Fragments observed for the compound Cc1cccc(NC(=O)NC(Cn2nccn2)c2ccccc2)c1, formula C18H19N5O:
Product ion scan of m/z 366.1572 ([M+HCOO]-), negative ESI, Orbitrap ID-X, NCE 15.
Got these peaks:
44.9976; 100
68.0247; 64 (C2H2N3-)
106.0653; 28 (C7H8N-)
118.0653; 6 (C8H8N-)
251.1171; 61 (C16H15N2O-)
320.1494; 13 (C18H18N5O-)
